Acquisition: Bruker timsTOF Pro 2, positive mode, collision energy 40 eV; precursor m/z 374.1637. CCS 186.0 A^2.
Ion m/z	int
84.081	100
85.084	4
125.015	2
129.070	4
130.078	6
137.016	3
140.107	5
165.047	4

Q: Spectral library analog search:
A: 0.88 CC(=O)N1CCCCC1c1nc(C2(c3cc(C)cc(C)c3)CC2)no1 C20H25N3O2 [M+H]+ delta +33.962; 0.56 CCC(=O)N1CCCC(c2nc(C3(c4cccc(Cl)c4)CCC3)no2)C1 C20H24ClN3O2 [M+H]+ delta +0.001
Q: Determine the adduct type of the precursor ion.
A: [M+H]+
Q: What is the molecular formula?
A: C20H24ClN3O2
Q: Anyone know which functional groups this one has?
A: amide; benzene ring; piperidine; aryl chloride
Q: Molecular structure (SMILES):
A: CCC(=O)N1CCCCC1c1nc(C2(c3cccc(Cl)c3)CCC2)no1
